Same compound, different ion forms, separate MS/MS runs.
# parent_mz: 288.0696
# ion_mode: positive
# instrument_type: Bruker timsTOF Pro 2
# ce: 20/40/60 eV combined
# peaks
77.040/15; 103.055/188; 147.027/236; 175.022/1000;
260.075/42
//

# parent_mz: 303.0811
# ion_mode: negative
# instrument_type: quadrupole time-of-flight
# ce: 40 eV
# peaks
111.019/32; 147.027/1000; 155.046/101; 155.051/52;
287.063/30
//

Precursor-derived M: 304.0889 from 288.0696 as [M+H-NH3]+, 304.0884 from 303.0811 as [M-H]-.
Q: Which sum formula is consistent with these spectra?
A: C15H16N2O3S
Q: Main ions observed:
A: from the [M-H]- precursor, 155.046 C6H7N2O3-; 147.027 C9H7S-; 111.019 C4H3N2O2-
Q: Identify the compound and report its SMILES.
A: Cc1ccc2sc(C(=O)N3CCOCC3C(N)=O)cc2c1
